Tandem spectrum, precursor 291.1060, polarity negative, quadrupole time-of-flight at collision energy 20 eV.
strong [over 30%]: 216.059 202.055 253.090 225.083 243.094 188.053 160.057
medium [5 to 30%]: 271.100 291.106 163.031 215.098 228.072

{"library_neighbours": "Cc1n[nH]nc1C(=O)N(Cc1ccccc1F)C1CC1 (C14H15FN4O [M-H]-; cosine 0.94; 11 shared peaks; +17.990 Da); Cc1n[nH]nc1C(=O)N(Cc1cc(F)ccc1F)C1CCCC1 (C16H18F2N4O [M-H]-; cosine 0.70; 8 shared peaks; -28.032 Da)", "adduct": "[M-H]-", "neutral_mass": "292.1136", "formula": "C14H14F2N4O", "smiles": "Cc1n[nH]nc1C(=O)N(Cc1ccc(F)cc1F)C1CC1", "name": "N-cyclopropyl-N-[(2,4-difluorophenyl)methyl]-5-methyl-2H-1,2,3-triazole-4-carboxamide"}
